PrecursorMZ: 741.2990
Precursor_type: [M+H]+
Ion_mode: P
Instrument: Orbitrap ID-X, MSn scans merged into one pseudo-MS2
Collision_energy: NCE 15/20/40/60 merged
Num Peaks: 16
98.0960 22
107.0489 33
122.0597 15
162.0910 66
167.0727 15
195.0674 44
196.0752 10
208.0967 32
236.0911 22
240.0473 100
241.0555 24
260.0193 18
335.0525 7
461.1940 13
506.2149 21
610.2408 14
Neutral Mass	740.2914
Formula	C37H48N4O8S2
Precursor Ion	C37H49N4O8S2+
Rdbe	16
Groups	carboxylic acid, amide, phenol, aniline nitrogen, sulfonamide, thioether, benzene ring
Smiles	CCCCC1(CCCC)CN(c2ccccc2)c2cc(SC)c(OCC(=O)NC(C(=O)NC(CC)C(=O)O)c3ccc(O)cc3)cc2S(=O)(=O)N1
Name	Odevixibat
